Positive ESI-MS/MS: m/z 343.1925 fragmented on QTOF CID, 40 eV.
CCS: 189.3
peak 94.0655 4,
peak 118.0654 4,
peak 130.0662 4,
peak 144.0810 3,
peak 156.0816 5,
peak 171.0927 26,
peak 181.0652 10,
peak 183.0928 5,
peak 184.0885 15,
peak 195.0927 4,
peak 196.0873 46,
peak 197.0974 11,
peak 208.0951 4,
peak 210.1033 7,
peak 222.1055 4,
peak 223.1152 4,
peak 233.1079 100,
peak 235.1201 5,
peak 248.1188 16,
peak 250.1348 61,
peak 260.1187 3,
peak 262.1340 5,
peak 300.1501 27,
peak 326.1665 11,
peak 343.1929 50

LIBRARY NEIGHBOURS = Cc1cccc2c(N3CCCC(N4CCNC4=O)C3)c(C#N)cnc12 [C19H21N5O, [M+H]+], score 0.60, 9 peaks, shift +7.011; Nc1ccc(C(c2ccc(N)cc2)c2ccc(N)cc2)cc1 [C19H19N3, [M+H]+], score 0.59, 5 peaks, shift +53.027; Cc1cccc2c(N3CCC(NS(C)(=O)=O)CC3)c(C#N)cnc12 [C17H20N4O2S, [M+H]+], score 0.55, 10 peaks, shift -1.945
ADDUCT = [M+H]+
CANDIDATE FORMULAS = C22H22N4 (+2.3 ppm), C13H28ClFN4O3 (+5.3 ppm), C9H24F2N10S (-6.4 ppm); 42 CHNOPSFCl formulas within 10 ppm
FORMULA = C22H22N4
FRAGMENTS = 250.1348 C16H16N3+; 233.1079 C16H13N2+; 196.0873 C12H10N3+
SMILES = Cc1ccc2ncc(C#N)c(N3CCC(Cc4cccnc4)CC3)c2c1
